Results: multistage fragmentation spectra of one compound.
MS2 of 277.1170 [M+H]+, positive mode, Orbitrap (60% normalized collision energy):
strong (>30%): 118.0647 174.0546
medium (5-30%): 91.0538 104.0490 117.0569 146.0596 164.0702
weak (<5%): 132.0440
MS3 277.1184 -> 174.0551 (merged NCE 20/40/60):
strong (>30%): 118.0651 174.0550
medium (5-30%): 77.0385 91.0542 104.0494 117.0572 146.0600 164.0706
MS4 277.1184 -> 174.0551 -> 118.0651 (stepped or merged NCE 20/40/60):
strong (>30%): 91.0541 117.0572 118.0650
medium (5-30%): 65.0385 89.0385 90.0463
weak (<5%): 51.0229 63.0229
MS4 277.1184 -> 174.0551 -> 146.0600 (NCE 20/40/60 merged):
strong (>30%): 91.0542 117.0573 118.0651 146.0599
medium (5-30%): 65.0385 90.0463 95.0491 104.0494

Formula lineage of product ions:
C14H17N2O4+ -(C4H9NO2)-> C10H8NO2+ -(C2O2)-> C8H8N+
C14H17N2O4+ -(C4H9NO2)-> C10H8NO2+ -(CO)-> C9H8NO+
Which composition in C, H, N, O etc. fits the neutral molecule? C14H16N2O4. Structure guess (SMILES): O=C(O)CCCNC(=O)c1ccc2c(c1)CCC(=O)N2.
